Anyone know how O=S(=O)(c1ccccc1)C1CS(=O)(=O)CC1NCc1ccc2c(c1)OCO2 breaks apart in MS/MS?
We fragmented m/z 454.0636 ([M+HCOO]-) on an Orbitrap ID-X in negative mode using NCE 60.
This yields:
+++ (above 30% of base peak): 44.9976 [CHO2-]; 63.9617; 141.0004.
